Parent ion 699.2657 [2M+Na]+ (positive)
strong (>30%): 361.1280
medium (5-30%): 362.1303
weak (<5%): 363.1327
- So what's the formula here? C18H18N4O3
- Instrument: Bruker timsTOF Pro 2
- CE: 40 eV
- CCS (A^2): 250.3
